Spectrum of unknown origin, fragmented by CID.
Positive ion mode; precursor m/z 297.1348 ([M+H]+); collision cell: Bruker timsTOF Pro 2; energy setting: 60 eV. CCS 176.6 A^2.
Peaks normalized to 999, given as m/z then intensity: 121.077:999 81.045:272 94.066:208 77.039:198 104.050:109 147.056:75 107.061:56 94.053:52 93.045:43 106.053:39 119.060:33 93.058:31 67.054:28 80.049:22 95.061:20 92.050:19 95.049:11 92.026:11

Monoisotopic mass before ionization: 296.1273. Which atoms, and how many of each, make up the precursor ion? C16H17N4O2+. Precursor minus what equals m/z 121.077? C9H8N2O2. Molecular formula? C16H16N4O2. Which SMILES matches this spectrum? COc1ccc(-c2noc(C3CCn4cncc4C3)n2)cc1.
